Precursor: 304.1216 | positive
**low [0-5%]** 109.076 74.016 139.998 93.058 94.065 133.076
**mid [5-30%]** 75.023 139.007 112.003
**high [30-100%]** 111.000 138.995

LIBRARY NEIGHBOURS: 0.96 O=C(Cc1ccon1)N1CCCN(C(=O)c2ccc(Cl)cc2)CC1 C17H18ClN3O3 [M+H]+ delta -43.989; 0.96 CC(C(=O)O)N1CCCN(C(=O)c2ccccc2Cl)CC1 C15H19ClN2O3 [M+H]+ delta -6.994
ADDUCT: [M+H]+
FORMULA: C16H18ClN3O
GROUPS: amide, benzene ring, pyrrolidine, pyrazole, aryl chloride
SMILES: Cc1n[nH]c(C)c1C1CCCN1C(=O)c1ccccc1Cl
INSTRUMENT: Bruker timsTOF Pro 2
COLLISION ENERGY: 60 eV
CCS: 171.3
